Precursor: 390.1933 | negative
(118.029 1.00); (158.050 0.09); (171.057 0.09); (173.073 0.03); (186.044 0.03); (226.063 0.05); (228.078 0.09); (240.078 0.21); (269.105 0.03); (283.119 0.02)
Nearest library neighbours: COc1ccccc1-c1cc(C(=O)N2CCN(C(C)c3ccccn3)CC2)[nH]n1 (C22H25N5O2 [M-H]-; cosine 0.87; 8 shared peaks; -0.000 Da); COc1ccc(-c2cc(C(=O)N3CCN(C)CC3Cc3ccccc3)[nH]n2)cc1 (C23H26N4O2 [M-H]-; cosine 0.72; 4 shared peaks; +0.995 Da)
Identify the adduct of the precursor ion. [M-H]-
Formulas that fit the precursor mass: C22H25N5O2 (-0.6 ppm), C14H30ClN9S (-7.1 ppm), C12H28F3N7O2S (+7.3 ppm), C17H30F5NOS (+9.6 ppm), C17H25N7O4 (+9.6 ppm); 66 CHNOPSFCl formulas within 10 ppm
Elemental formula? C22H25N5O2
Functional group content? amide, methoxy, tertiary amine, benzene ring, pyridine, piperazine, pyrazole
Can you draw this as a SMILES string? c1(-c2cc(C(=O)N3CCN(C(C)c4cccnc4)CC3)[nH]n2)ccccc1OC
Instrument: Bruker timsTOF Pro 2
Energy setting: 60 eV
Collision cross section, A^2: 209.4
